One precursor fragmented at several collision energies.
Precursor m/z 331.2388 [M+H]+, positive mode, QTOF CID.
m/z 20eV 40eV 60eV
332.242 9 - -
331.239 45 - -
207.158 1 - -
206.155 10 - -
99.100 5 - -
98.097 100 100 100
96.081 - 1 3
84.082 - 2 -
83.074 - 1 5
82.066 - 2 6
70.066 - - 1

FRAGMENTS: 206.155 C13H20NO+; 98.097 C6H12N+
FORMULA: C20H30N2O2
SMILES: CCC1(C(=O)N2CCC(Oc3cc(C)ccc3C)CC2)CCCN1
NAME: 4-(2,5-dimethylphenoxy)-1-(2-ethylpyrrolidine-2-carbonyl)piperidine
